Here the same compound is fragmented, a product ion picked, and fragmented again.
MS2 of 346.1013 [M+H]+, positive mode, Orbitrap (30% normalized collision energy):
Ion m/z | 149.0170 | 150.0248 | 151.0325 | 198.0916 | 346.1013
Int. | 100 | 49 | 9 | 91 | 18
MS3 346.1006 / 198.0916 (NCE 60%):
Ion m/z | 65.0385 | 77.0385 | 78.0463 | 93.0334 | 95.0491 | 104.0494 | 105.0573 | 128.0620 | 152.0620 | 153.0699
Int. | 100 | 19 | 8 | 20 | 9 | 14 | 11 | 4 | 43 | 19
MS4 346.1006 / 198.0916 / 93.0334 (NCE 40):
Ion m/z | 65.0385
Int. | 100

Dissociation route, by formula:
C20H16N3OS+, minus C7H4N2S gives C13H12NO+, minus C7H7N gives C6H5O+
1. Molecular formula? C20H15N3OS
2. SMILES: C(=NNc1nc2ccccc2s1)c1cccc(Oc2ccccc2)c1
